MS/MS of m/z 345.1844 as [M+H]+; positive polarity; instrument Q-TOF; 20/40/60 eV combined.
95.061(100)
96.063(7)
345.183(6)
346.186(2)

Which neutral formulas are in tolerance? C16H28N2O4S (+0.4 ppm), C17H21FN6O (+3.0 ppm), C22H23F3 (+5.6 ppm), C18H26F2O4 (-8.1 ppm); 49 CHNOPSFCl formulas within 10 ppm. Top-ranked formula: C17H21FN6O. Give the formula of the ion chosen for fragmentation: C17H22FN6O+. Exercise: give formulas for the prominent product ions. 95.061 C5H7N2+. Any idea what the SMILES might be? CN(CC1CC(F)CN1Cc1cnn(C)c1)C(=O)c1cc(C#N)c[nH]1.
